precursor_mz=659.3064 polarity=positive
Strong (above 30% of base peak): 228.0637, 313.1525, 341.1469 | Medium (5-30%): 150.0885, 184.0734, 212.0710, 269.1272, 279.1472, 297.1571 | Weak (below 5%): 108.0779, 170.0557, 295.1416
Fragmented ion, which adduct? [2M+Na]+
Formula: C17H22N2O4
Deduced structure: O=C(O)C1c2ccccc2OCCN1CC(=O)N1CCCCC1
Instrument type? Bruker timsTOF Pro 2
Collision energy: 60 eV
Collision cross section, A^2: 255.6
